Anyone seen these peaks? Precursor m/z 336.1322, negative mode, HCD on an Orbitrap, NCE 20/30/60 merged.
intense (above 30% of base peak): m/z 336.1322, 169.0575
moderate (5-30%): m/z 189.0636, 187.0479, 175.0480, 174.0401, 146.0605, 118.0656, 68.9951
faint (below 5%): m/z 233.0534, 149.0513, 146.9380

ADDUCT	[M-H]-
FORMULA	C17H18F3N3O
SMILES	CC(NC(=O)Cn1nc(C(F)(F)F)cc1C1CC1)c1ccccc1
NAME	2-[5-cyclopropyl-3-(trifluoromethyl)-1H-pyrazol-1-yl]-N-(1-phenylethyl)acetamide
